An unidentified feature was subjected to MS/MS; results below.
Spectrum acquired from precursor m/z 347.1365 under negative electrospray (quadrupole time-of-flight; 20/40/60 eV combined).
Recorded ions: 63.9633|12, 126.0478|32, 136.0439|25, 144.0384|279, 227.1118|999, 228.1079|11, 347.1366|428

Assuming [M-H]-, subtracting the adduct gives 347.1365 + 1.0073 = 348.1438 Da for the neutral.
Formula: C14H22F2N4O2S, +1.8 ppm, RDBE 5 (one of 69 candidates at 10 ppm).
How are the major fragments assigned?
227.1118 C10H13F2N4-, loss of C4H8O2S
144.0384 C5H4F2N3-, loss of C9H17NO2S
126.0478 C5H5FN3-, loss of C9H16FNO2S
Substructures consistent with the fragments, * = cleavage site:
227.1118 *N1CCC(CNc2nccc(C(F)F)n2)C1
144.0384 *Nc1nccc(C(F)F)n1
Identity: N-{[1-(butane-1-sulfonyl)pyrrolidin-3-yl]methyl}-4-(difluoromethyl)pyrimidin-2-amine, C14H22F2N4O2S, structure CCCCS(=O)(=O)N1CCC(CNc2nccc(C(F)F)n2)C1.
